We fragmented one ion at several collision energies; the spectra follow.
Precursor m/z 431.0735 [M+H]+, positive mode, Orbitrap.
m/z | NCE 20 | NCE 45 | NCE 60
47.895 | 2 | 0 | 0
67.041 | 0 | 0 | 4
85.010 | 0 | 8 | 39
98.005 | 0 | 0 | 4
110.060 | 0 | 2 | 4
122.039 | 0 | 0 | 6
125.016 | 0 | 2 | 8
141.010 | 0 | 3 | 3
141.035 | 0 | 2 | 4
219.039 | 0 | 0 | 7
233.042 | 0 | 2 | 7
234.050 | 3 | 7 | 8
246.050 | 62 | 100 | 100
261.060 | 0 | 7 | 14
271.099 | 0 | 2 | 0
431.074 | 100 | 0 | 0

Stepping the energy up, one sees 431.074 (C20H17ClFN4O2S+) lose its lead to 246.050 (C12H9FN3S+).
Give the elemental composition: C20H16ClFN4O2S
Report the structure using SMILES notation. O=C(COc1ccc(Cl)cc1)NCCc1csc2nc(-c3ccc(F)cc3)nn12
